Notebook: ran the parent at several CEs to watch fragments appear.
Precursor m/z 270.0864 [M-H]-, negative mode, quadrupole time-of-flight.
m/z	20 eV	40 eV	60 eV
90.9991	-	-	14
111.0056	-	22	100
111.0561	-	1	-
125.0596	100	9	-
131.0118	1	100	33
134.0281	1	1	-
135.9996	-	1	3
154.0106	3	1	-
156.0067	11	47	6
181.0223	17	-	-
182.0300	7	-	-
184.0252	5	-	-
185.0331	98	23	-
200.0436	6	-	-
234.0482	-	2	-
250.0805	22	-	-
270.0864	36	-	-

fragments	250.0805 C12H10F2N3O-; 131.0118 C6H2F3-; 111.0056 C6HF2-; 90.9991 C6F-
formula	C12H12F3N3O
smiles	CC(C)c1nnc(NCc2cc(F)c(F)c(F)c2)o1
